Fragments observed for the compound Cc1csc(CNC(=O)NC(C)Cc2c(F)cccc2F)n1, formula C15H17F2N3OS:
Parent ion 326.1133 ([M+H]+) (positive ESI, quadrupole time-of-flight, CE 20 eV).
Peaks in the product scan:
- 129.0487 = 999
- 112.0223 = 509
- 155.0279 = 296
- 172.0940 = 136
- 326.1136 = 34
- 155.0674 = 27
Ion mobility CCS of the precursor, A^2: 170.1
